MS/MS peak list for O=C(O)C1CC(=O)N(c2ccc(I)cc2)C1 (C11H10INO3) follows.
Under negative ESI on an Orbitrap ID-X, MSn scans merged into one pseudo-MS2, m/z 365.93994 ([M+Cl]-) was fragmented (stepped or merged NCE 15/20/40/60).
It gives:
99.00882/80(C4H3O3-)  126.90509/94(I-)  285.97332/34(C10H9INO-)  329.96289/100(C11H9INO3-)
